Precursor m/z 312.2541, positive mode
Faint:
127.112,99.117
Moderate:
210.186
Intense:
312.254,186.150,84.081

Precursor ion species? [M+H]+. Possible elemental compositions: C18H33NO3 (+2.5 ppm), C16H30FN5 (-5.5 ppm), C11H30FN7O2 (+7.5 ppm), C13H31F2N5O (-9.1 ppm). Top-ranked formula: C18H33NO3. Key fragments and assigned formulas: 210.186 C13H24NO+; 186.150 C10H20NO2+; 127.112 C8H15O+; 99.117 C7H15+; 84.081 C5H10N+. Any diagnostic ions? 84.081 = tetrahydropyridinium (piperidine type). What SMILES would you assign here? CCCC(CCC)C(=O)N1CCC(OCC2CCCO2)CC1. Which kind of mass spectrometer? Bruker timsTOF Pro 2. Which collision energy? 20/40/60 eV combined. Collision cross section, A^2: 175.9.
